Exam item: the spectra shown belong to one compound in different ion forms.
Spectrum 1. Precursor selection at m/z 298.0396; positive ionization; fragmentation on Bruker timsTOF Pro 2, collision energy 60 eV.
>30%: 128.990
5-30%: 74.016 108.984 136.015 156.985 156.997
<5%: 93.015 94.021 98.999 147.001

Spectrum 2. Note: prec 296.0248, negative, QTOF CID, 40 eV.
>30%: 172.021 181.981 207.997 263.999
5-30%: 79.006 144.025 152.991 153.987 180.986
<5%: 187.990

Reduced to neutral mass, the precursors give 297.0323 from 298.0396 as [M+H]+; 297.0321 from 296.0248 as [M-H]-.
Formula	C12H9ClFN3O3
Fragments	from the [M+H]+ precursor, 156.985 C7H3ClFO+; 128.990 C6H3ClF+; 108.984 C6H2Cl+
Name	methyl 4-(3-chloro-4-fluorobenzamido)-1H-pyrazole-3-carboxylate
Smiles	COC(=O)c1[nH]ncc1NC(=O)c1ccc(F)c(Cl)c1
